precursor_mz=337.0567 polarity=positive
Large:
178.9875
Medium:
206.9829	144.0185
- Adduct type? [M+H]+
- Formula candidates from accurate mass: C13H12ClF3N2O3 (+1.7 ppm), C15H13ClN2O5 (-5.6 ppm), C9H13FN6O3S2 (+5.8 ppm), C8H15ClF2N4O4S (+7.0 ppm); 111 CHNOPSFCl formulas within 10 ppm
- Which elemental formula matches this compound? C13H12ClF3N2O3
- Major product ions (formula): 206.9829 C8H3ClF3O+; 178.9875 C7H3ClF3+; 144.0185 C7H3F3+
- Annotated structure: NC(=O)C1(O)CCN(C(=O)c2ccc(Cl)c(C(F)(F)F)c2)C1
- Assigned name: 1-[4-chloro-3-(trifluoromethyl)benzoyl]-3-hydroxypyrrolidine-3-carboxamide
- Instrument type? Bruker timsTOF Pro 2
- CE: 60 eV
- Collision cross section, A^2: 170.7
